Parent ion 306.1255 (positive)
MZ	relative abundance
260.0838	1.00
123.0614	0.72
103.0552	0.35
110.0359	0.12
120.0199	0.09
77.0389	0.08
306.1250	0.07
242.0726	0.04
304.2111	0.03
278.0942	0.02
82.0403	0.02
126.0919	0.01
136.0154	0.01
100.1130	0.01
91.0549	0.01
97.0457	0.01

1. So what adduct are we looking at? [M+H]+
2. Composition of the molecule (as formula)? C15H16FN3O3
3. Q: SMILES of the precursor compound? C(C)(C(=O)Nc1cc(C(=O)OCC)n[nH]1)c1cccc(F)c1
4. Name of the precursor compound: ethyl 5-[2-(3-fluorophenyl)propanamido]-1H-pyrazole-3-carboxylate
5. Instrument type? Bruker timsTOF Pro 2
6. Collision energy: 20/40/60 eV combined
7. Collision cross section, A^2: 174.8
